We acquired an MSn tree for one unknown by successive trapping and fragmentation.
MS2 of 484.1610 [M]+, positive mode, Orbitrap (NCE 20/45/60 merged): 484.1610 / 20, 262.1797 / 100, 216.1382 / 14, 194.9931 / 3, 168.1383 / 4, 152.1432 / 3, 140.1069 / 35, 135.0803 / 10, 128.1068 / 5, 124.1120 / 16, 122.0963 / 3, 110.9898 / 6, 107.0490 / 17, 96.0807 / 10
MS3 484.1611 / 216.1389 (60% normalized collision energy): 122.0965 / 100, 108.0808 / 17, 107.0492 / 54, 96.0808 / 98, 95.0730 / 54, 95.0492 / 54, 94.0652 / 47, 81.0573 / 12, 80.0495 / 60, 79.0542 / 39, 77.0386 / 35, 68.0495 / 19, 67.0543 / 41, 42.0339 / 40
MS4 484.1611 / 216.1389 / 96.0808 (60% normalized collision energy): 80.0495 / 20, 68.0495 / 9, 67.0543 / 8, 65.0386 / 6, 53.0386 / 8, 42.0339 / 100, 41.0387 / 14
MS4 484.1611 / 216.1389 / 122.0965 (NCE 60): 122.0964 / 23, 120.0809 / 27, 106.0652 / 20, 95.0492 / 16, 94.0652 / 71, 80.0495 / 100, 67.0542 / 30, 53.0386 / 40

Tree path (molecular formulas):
C26H30NO4S2+, minus C12H12O3S2 gives C14H18NO+, minus C8H8O gives C6H10N+
C26H30NO4S2+, minus C12H12O3S2 gives C14H18NO+, minus C6H6O gives C8H12N+
1. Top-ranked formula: C26H30NO4S2+
2. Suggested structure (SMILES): O=C(OC1C[N+]2(CCCOc3ccccc3)CCC1CC2)C(O)(c1cccs1)c1cccs1
3. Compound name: Aclidinium
